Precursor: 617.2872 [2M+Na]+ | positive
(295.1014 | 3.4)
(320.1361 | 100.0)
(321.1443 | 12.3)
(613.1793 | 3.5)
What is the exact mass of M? 297.1477
Elemental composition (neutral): C17H19N3O2
The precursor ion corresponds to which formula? C34H38N6NaO4+
Assign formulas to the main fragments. 320.1361 C17H19N3NaO2+
What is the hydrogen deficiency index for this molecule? 10
Instrument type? Bruker timsTOF Pro 2
CE: 20 eV
